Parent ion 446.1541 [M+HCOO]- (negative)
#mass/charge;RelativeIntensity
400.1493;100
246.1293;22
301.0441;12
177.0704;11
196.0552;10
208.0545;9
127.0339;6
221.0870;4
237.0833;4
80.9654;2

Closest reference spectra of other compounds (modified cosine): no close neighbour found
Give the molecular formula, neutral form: C16H27N5O3S2
Does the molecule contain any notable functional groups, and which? amide; sulfonamide; piperazine
Give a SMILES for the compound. CNc1snc(C)c1C(=O)N1CCN(S(=O)(=O)N2CCCCCC2)CC1
Instrument: Bruker timsTOF Pro 2
Energy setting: stepped 20/40/60 eV
Collision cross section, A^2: 198.8
